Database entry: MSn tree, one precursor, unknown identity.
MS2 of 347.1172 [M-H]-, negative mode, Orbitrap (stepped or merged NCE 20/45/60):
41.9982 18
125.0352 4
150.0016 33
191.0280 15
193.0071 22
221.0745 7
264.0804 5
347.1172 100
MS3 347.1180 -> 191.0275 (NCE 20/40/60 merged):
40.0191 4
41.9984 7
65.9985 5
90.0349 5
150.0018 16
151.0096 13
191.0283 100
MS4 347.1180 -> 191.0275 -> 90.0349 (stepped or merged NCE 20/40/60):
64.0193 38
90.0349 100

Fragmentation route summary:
C16H19N4O3S- -(C7H12N2O2)-> C9H7N2OS-
Molecular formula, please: C16H20N4O3S. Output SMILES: n1oc(C)cc1C(=O)Nc1sc2c(c1C(N)=O)CCN(C(C)C)C2.
